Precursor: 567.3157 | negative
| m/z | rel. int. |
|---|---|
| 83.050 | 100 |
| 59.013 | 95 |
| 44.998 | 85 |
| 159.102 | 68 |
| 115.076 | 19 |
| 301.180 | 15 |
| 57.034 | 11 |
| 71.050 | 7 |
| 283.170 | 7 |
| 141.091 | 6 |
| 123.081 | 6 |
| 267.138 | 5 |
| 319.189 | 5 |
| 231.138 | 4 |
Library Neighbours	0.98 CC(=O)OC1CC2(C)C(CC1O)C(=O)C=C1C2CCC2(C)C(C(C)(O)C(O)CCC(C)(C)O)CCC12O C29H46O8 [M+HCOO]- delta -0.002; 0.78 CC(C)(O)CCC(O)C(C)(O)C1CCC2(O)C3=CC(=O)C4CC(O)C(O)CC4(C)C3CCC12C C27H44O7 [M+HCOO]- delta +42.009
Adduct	[M+HCOO]-
Formula	C29H46O8
Fragments	301.180 C19H25O3-, 159.102 C8H15O3-, 115.076 C6H11O2-, 83.050 C5H7O-, 71.050 C4H7O-, 59.013 C2H3O2-, 57.034 C3H5O-, 44.998 CHO2-
Class	Lipids and lipid-like molecules > Steroids and steroid derivatives
Smiles	CC(=O)OC1CC2C(=O)C=C3C(CCC4(C)C(C(C)(O)C(O)CCC(C)(C)O)CCC34O)C2(C)CC1O
Name	3-O-Acetyl-20-hydroxyecdysone
Main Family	Asteraceae
Instrument	Orbitrap ID-X
Collision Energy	60% (normalized)
